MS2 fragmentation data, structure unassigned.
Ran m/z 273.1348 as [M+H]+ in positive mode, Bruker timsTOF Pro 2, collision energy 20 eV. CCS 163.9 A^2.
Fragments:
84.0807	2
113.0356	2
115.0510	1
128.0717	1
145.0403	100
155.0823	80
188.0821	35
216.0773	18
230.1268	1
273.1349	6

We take [M+H]+, so the intact neutral weighs 273.1348 - 1.0073 = 272.1275 Da.
Got 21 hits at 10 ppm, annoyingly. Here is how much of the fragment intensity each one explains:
C6H18ClFN8O -0.3 ppm, 90%
C14H16N4O2 +0.7 ppm, 100%
C8H22Cl2N6 -2.9 ppm, 41%
C11H17FN4O3 -3.5 ppm, 36%
C9H17ClN8 +3.9 ppm, 83%
Fragment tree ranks C14H16N4O2 first (+0.7 ppm, RDBE 9).
How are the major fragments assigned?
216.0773 C11H10N3O2+, loss of C3H7N
188.0821 C10H10N3O+, loss of C4H7NO
145.0403 C8H5N2O+, loss of C6H12N2O
Result: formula C14H16N4O2, SMILES CN(CC(=O)NC1CC1)c1nc(-c2ccccc2)no1
